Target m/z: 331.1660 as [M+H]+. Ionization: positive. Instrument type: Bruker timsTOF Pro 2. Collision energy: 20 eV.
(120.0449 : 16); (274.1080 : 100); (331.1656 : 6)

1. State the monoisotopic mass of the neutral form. 330.1580
2. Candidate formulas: C18H22N2O4 (+2.3 ppm), C8H21ClF2N10 (-6.1 ppm), C13H20F2N6O2 (-8.7 ppm); 48 CHNOPSFCl formulas within 10 ppm
3. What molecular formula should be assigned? C18H22N2O4
4. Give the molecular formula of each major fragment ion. 274.1080 C15H16NO4+; 120.0449 C7H6NO+
5. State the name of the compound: 1-({[4-(cyclopropylcarbamoyl)phenyl]carbamoyl}methyl)cyclopentane-1-carboxylic acid
6. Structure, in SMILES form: O=C(CC1(C(=O)O)CCCC1)Nc1ccc(C(=O)NC2CC2)cc1
